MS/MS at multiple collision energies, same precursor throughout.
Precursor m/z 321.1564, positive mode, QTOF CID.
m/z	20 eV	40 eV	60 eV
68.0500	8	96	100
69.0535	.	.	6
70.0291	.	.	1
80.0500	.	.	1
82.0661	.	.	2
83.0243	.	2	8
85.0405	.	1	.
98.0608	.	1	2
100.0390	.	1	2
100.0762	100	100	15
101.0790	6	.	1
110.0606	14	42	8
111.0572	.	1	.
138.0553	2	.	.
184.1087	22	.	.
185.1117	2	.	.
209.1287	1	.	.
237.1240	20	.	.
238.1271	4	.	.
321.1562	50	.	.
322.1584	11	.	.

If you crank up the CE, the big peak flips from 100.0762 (C5H10NO+) to 68.0500 (C4H6N+).
ADDUCT	[M+H]+
FRAGMENTS	237.1240 C12H17N2O3+, 184.1087 C8H14N3O2+, 110.0606 C6H8NO+, 100.0762 C5H10NO+, 68.0500 C4H6N+
FORMULA	C15H20N4O4
SMILES	COC1CC(c2nc(C)no2)N(C(=O)Cc2c(C)noc2C)C1
NAME	2-(3,5-dimethyl-1,2-oxazol-4-yl)-1-[4-methoxy-2-(3-methyl-1,2,4-oxadiazol-5-yl)pyrrolidin-1-yl]ethan-1-one
